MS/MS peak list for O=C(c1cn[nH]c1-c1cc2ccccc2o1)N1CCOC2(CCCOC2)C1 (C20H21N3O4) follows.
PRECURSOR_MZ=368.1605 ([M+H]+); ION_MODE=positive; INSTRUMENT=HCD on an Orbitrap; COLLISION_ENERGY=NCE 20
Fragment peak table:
big peaks, above 30% of base peak at m/z 97.0647 [C6H9O+] 158.1175 [C8H16NO2+] 211.0503 [C12H7N2O2+] 368.1601 [C20H22N3O4+].
mid-size peaks, 5-30% at m/z 140.1070 [C8H14NO+] 284.1034 [C15H14N3O3+].
small peaks, below 5% at m/z 202.1075.
